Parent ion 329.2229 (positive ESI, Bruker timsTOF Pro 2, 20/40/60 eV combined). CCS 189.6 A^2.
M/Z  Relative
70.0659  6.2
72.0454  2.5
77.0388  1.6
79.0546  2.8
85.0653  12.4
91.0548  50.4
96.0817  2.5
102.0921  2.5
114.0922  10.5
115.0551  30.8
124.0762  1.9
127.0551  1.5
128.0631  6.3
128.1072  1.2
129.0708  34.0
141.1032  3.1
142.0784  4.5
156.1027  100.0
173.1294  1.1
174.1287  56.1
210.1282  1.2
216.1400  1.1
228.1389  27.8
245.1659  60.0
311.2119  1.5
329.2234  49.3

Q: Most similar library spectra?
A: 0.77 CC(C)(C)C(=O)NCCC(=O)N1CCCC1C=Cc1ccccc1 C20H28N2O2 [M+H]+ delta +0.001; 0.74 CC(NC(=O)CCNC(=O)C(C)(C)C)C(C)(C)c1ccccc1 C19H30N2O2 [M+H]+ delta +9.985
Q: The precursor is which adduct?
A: [M+H]+
Q: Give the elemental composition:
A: C20H28N2O2
Q: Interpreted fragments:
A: 245.1659 C15H21N2O+, 174.1287 C12H16N+, 156.1027 C8H14NO2+, 129.0708 C10H9+, 91.0548 C7H7+
Q: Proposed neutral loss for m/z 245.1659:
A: C5H8O
Q: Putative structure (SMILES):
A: CC(C)CC(=O)NCCC(=O)N1CCCC1C=Cc1ccccc1
